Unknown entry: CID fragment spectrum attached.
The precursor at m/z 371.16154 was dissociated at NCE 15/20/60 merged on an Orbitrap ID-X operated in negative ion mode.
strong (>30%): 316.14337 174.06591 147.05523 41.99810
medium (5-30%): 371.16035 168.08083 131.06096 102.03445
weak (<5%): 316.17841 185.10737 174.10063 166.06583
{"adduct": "[M-H]-", "formula": "C21H20N6O", "smiles": "O=C(NC1CCCc2c1[nH]c1ccccc21)C(c1ccccc1)n1cnnn1", "name": "(2S)-2-phenyl-N-(2,3,4,9-tetrahydro-1H-carbazol-1-yl)-2-(1H-tetrazol-1-yl)acetamide"}
